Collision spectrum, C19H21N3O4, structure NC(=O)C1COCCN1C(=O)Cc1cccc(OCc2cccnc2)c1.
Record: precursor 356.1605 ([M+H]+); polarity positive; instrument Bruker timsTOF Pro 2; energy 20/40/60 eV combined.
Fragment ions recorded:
strong (>30%): 86.0601 [C4H8NO+] 92.0498 [C6H6N+] 93.0574 [C6H7N+] 198.0919 [C13H12NO+] 226.0867 [C14H12NO2+] 311.1388 [C18H19N2O3+] 339.1340 [C19H19N2O4+] 356.1604 [C19H22N3O4+]
medium (5-30%): 154.0656 [C11H8N+] 170.0970 [C12H12N+] 181.0893 [C13H11N+] 197.0837 [C13H11NO+]
Collision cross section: 173.9
